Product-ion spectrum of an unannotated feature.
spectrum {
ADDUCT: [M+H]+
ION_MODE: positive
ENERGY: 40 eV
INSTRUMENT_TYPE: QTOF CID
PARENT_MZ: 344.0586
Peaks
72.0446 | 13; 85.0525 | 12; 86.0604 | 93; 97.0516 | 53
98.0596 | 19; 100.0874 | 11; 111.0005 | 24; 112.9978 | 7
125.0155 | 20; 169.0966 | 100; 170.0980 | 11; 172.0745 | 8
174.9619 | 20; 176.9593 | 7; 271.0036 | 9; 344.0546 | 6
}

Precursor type [M+H]+; M(neutral) = 344.0586 - 1.0073 = 343.0513 Da.
Of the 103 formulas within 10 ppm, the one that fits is C12H14ClN5O3S (+2.1 ppm, RDBE 8).
Key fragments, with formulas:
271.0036 C9H8ClN4O2S+, loss of C3H7NO
174.9619 C6H4ClO2S+, loss of C6H11N5O
125.0155 C7H6Cl+, loss of C5H9N5O3S; chlorobenzyl
97.0516 C3H5N4+, loss of C9H10ClNO3S
86.0604 C4H8NO+, loss of C8H7ClN4O2S
85.0525 C2H5N4+, loss of C10H10ClNO3S
72.0446 C3H6NO+, loss of C9H9ClN4O2S
Suggested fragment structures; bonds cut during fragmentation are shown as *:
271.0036 *Cn1cnc(NS(=O)(=O)c2ccccc2Cl)n1
174.9619 *S(=O)(=O)c1ccccc1Cl
97.0516 *Cn1cnc(N*)n1
86.0604 *CC(=O)N(C)C
Note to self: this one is CN(C)C(=O)Cn1cnc(NS(=O)(=O)c2ccccc2Cl)n1, C12H14ClN5O3S.
